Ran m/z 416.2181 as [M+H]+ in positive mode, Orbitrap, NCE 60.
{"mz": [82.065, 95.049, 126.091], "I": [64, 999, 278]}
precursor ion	C22H30N3O5+
formula	C22H29N3O5
smiles	COC(=O)c1c(C)[nH]c(C(=O)N2CCC(CC(=O)NCc3ccc(C)o3)CC2)c1C
